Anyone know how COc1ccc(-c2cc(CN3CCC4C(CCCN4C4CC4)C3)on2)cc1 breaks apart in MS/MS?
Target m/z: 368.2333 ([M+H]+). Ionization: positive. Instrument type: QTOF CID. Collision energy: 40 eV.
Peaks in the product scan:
110.0966:130[C7H12N+] 112.1123:232[C7H14N+] 136.1128:88[C9H14N+] 138.1283:183[C9H16N+] 150.1282:147[C10H16N+] 160.0763:999[C10H10NO+] 188.0712:226[C11H10NO2+] 243.1136:77[C14H15N2O2+]
CCS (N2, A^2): 203.7
